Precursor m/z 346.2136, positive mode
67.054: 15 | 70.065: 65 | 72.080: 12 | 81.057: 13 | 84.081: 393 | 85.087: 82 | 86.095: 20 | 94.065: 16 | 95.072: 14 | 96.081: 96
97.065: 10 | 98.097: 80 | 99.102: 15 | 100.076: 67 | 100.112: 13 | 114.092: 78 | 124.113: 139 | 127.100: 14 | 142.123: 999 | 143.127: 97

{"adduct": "[M+H]+", "formula": "C19H27N3O3", "precursor_ion": "C19H28N3O3+", "groups": "amide, lactam, tertiary amine, benzene ring, morpholine", "smiles": "CC1CN(C(C)C(=O)Nc2ccccc2N2CCCC2=O)CC(C)O1", "name": "2-(2,6-dimethylmorpholin-4-yl)-N-[2-(2-oxopyrrolidin-1-yl)phenyl]propanamide", "instrument": "Bruker timsTOF Pro 2", "collision_energy": "60 eV", "ccs": "181.1"}
